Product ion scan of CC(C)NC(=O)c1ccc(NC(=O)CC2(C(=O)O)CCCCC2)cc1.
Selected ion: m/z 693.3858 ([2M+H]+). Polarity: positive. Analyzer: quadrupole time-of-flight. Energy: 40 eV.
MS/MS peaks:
179.118 3 C10H15N2O+
301.193 5 C18H25N2O2+
329.187 9 C19H25N2O3+
347.196 100 C19H27N2O4+
CCS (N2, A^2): 260.4
